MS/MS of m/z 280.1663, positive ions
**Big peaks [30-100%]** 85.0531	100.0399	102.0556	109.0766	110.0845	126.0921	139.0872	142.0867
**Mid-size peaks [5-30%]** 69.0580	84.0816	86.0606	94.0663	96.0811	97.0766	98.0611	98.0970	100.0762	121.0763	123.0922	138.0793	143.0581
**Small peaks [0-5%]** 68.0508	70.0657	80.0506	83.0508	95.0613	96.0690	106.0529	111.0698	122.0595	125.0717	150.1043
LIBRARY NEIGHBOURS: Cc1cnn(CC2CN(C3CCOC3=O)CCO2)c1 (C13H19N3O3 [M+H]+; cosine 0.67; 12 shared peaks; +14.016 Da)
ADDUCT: [M+H]+
NEUTRAL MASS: 279.1583
FORMULA: C14H21N3O3
NAME: 1-[3-(3,5-dimethyl-1H-pyrazol-4-yl)morpholin-4-yl]-2-(prop-2-en-1-yloxy)ethan-1-one
SMILES: C=CCOCC(=O)N1CCOCC1c1c(C)n[nH]c1C
INSTRUMENT: Bruker timsTOF Pro 2
COLLISION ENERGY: 40 eV
CCS: 167.8
